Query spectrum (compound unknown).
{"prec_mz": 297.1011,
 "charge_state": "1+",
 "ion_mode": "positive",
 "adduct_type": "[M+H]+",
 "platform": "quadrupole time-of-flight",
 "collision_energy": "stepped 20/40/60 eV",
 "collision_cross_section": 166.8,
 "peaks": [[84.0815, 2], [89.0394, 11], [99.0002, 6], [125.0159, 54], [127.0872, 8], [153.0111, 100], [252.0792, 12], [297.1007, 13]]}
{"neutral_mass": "296.0928", "precursor_ion": "C14H18ClN2O3+", "fragments": "252.0792 C13H15ClNO2+, 153.0111 C8H6ClO+, 125.0159 C7H6Cl+", "neutral_losses": "CH3NO (formamide (or NH3 + CO)) to 252.0792", "diagnostic_ions": "125.0159 = chlorobenzyl; 84.0815 = tetrahydropyridinium (piperidine type)", "formula": "C14H17ClN2O3", "rdbe": "7", "groups": "amide, alcohol, benzene ring, piperidine, aryl chloride", "smiles": "C1CCC(O)(C(N)=O)CN1C(=O)c1ccc(Cl)c(C)c1", "name": "1-(4-chloro-3-methylbenzoyl)-3-hydroxypiperidine-3-carboxamide"}
